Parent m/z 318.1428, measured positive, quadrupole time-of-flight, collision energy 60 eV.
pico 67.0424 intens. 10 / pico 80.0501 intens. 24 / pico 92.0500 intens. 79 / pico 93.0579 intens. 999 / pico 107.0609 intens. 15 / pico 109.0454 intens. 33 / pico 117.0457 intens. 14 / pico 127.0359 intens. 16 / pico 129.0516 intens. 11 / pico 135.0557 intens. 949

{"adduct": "[M+H]+", "neutral_mass": "317.1351", "formula": "C14H18F3N3O2", "smiles": "O=C(NCc1cccnc1)N1CCC(C(O)C(F)(F)F)CC1"}
